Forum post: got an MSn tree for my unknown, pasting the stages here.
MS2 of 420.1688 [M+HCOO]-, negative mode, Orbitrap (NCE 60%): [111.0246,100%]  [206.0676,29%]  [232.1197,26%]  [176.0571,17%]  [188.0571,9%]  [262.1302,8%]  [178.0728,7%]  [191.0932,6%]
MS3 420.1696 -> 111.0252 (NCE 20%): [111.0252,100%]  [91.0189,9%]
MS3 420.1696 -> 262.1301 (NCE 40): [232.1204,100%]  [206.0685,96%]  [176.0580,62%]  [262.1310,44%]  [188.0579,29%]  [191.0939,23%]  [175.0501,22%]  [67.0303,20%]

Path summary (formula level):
C19H23FN5O5- -(C13H19N5O4)-> C6H4FO-
C19H23FN5O5- -(C7H7FO3)-> C12H16N5O2-
Composition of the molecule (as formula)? C18H22FN5O3
Assigned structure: CC(C)(C)n1ncc2c(=O)[nH]c(NCC(O)COc3ccc(F)cc3)nc21
